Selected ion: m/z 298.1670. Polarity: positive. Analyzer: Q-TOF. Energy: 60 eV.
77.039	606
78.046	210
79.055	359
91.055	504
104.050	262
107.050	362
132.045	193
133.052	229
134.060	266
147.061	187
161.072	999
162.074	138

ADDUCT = [M+H]+
NEUTRAL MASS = 297.1590
CANDIDATE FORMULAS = C8H21ClFN9 (+1.6 ppm), C16H19N5O (+2.6 ppm), C14H24N3O2P (-3.0 ppm), C8H23N7O3S (+4.8 ppm), C12H25ClFN3O2 (-7.4 ppm); 20 CHNOPSFCl formulas within 10 ppm
FORMULA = C16H19N5O
PRECURSOR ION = C16H20N5O+
FRAGMENTS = 161.072 C9H9N2O+, 134.060 C8H8NO+, 104.050 C7H6N+, 79.055 C6H7+, 77.039 C6H5+
DIAGNOSTIC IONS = 77.039 = phenyl
SMILES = Cc1ccc2oc(N3CCC(Cn4ccnn4)CC3)nc2c1
